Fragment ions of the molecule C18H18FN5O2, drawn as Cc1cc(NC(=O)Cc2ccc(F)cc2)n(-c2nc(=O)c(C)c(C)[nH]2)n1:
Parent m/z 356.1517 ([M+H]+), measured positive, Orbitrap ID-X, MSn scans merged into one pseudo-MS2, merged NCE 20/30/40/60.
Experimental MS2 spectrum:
    220.119/999 "C10H14N5O+"
    98.071/449 "C4H8N3+"
    123.055/295 "C6H7N2O+"
    356.152/228 "C18H19FN5O2+"
    109.045/202 "C7H6F+"
    69.008/167
    68.049/87
    216.093/71 "C12H11FN3+"
